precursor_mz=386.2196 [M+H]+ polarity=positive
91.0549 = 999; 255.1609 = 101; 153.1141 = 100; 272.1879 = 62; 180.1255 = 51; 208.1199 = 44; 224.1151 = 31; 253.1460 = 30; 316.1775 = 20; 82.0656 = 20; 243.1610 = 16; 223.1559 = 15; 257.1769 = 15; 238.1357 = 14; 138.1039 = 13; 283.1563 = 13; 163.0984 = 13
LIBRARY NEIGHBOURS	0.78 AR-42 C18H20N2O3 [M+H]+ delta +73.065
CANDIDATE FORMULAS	C20H27N5O3 (+2.4 ppm), C17H33F2NO4S (+6.5 ppm), C15H25F2N9O (-7.0 ppm), C20H30ClF2N3 (+7.0 ppm); 53 CHNOPSFCl formulas within 10 ppm
FORMULA	C20H27N5O3
PRECURSOR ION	C20H28N5O3+
RDBE	10
SMILES	CCCC(=O)N1CCC(c2n[nH]c(CNC(=O)OCc3ccccc3)n2)CC1
INSTRUMENT	Bruker timsTOF Pro 2
COLLISION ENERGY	40 eV
CCS	187.8
